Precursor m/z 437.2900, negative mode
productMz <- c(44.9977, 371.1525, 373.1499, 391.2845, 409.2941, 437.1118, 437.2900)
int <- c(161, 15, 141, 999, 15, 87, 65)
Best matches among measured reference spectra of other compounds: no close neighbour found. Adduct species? [M+HCOO]-. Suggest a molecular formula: C24H40O4. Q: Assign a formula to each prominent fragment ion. 391.2845 C24H39O4-; 44.9977 CHO2-. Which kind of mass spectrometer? Orbitrap ID-X. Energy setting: NCE 15%.
